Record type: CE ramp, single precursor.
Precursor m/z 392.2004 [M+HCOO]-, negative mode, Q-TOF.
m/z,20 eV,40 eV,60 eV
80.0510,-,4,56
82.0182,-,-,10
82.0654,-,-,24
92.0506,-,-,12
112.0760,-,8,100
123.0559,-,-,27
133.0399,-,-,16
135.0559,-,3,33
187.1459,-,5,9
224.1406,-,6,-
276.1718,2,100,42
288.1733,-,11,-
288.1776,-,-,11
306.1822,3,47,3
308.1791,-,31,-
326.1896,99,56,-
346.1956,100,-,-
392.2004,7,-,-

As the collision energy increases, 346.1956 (C16H26F2N3O3-) gives way to 112.0760 (C6H10NO-) as the dominant ion.
FRAGMENTS	346.1956 C16H26F2N3O3-, 308.1791 C13H24F2N3O3-, 306.1822 C16H24N3O3-, 288.1733 C13H23FN3O3-, 276.1718 C15H22N3O2-, 135.0559 C7H7N2O-, 123.0559 C6H7N2O-, 112.0760 C6H10NO-
FORMULA	C16H27F2N3O3
SMILES	O=C1CCCCCN1CCCNC(=O)CN1CC(F)(F)CC1CO
